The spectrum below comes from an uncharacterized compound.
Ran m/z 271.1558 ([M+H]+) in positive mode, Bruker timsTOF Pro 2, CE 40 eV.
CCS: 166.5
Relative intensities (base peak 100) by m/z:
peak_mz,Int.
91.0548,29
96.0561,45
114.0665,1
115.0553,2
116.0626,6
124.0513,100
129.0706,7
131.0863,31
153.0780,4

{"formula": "C15H18N4O", "smiles": "Cc1n[nH]c(CC(=O)N2CC(C)C2c2ccccc2)n1"}
